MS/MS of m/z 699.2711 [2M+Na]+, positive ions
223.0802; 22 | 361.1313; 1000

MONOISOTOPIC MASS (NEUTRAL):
338.1413
State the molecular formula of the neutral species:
C15H22N4O3S
In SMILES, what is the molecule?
Cc1cc(C(C)NC(=O)NCCCN2C(=O)CNC2=O)c(C)s1
MS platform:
Bruker timsTOF Pro 2
Energy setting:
20/40/60 eV combined
Collision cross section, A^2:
254.6
